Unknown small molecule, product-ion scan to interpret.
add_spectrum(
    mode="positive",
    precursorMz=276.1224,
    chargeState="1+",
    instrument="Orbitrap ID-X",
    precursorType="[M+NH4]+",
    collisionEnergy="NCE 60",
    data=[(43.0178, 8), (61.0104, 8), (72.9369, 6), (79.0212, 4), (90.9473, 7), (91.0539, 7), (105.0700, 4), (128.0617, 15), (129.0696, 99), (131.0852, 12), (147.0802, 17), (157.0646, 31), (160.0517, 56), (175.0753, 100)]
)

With [M+NH4]+ as the ion type, we get M = 276.1224 - 18.0338 = 258.0886.
Candidates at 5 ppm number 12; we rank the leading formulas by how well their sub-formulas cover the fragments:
C15H14O4 -2.5 ppm, 93%
C8H11FN6O3 +3.5 ppm, 93%
C9H15N4O3P +1.5 ppm, 89%
Coverage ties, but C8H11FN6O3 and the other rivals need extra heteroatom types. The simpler C15H14O4 is right (-2.5 ppm; RDBE 9).
Assign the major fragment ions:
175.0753 C11H11O2+, loss of C4H7NO2
157.0646 C11H9O+, loss of C4H9NO3
147.0802 C10H11O+, loss of C5H7NO3
131.0852 C10H11+, loss of C5H7NO4
129.0696 C10H9+, loss of C5H9NO4
128.0617 C10H8+, loss of C5H10NO4
43.0178 C2H3O+, loss of C13H15NO3
Possible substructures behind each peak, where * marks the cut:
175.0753 *Oc1cc(C)c(O*)c2ccccc12
What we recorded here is Acetomenaphthone, with formula C15H14O4 and SMILES CC(=O)Oc1cc(C)c(OC(C)=O)c2ccccc12.
